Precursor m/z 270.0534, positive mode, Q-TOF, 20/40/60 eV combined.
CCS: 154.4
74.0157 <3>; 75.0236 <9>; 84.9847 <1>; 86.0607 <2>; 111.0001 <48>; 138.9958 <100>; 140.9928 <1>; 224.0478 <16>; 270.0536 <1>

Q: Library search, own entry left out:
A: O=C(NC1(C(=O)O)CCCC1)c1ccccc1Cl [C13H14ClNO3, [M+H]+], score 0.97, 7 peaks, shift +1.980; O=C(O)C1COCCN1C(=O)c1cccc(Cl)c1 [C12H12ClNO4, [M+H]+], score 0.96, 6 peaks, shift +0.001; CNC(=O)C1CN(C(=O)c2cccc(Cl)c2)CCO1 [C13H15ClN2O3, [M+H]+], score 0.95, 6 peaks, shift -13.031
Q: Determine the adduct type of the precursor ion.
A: [M+H]+
Q: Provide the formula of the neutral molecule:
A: C12H12ClNO4
Q: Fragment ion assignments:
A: 224.0478 C11H11ClNO2+; 138.9958 C7H4ClO+; 111.0001 C6H4Cl+
Q: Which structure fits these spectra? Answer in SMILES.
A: O=C(NC1CCOC1C(=O)O)c1ccccc1Cl
